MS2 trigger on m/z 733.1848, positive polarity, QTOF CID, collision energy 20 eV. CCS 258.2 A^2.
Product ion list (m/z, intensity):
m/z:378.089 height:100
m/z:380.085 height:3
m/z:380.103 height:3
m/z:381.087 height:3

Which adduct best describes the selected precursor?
[2M+Na]+
What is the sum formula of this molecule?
C18H17N3O3S
Assign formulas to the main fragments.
378.089 C18H17N3NaO3S+
Degrees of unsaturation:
12
